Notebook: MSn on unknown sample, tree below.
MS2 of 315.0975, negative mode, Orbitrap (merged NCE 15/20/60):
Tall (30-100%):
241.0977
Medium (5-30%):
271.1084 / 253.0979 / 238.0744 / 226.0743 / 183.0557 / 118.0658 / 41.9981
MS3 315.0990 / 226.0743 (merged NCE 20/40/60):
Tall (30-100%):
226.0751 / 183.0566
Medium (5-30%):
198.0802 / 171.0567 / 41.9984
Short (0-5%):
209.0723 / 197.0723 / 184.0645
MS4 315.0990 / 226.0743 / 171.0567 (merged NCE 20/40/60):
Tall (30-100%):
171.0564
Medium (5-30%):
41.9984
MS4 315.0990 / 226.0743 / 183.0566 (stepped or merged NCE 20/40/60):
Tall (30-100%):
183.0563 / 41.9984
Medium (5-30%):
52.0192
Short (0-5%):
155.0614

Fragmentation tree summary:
C16H15N2O5-, minus C3H5O3 gives C13H10N2O2-, minus C2H3O gives C11H7N2O-
How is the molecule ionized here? [M-H]-
So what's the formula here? C16H16N2O5
Canonical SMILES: CC(NC(=O)c1noc2c1COCC2)(C(=O)O)c1ccccc1
